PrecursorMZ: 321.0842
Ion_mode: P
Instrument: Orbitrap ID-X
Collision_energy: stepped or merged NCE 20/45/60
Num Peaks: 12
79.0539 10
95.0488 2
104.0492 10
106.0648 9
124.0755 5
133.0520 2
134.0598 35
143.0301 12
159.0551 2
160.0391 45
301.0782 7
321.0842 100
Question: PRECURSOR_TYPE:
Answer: [M+H]+
Question: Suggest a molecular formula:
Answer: C16H11F3N2O2
Question: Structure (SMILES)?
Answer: Cc1ccc2oc(C(=O)Nc3ccc(C(F)(F)F)cc3)cc2n1
